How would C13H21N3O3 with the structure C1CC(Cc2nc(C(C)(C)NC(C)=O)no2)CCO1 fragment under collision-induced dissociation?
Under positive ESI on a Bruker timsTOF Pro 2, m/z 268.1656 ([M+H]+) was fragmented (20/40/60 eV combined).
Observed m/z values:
79.0545	4	C6H7+
81.0702	6	C6H9+
83.0495	100	C5H7O+
100.0762	13	C5H10NO+
127.0757	8
163.0871	2	C9H11N2O+
209.1288	99	C11H17N2O2+
226.1555	52	C11H20N3O2+
268.1657	27	C13H22N3O3+
